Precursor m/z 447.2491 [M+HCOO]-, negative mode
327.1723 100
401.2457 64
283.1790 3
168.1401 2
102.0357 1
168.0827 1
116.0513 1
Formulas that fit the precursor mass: C18H34F4N2O3 (+0.8 ppm), C23H34N2O4 (-2.4 ppm), C14H30F4N8O (+7.5 ppm); 48 CHNOPSFCl formulas within 10 ppm. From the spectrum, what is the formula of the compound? C23H34N2O4. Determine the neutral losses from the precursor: CH2O2 (formic acid from the adduct) to 401.2457. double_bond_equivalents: 8. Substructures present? ester, amide, benzene ring, piperidine. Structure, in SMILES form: CC(C)(C)OC(=O)C(NC(=O)C1CCN(C(=O)C(C)(C)C)CC1)c1ccccc1. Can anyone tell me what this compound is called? tert-butyl (2S)-2-{[1-(2,2-dimethylpropanoyl)piperidin-4-yl]formamido}-2-phenylacetate. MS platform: Bruker timsTOF Pro 2. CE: stepped 20/40/60 eV. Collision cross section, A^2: 217.9.
